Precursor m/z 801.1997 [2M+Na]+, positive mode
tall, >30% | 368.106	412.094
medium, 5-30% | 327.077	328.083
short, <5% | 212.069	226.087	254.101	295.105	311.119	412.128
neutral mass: 389.1045
formula: C18H19N3O5S
smiles: COc1ccc(C)cc1N1CC(C(=O)NCc2nc(C(=O)O)cs2)CC1=O
instrument: Bruker timsTOF Pro 2
collision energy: 60 eV
ccs: 255.5
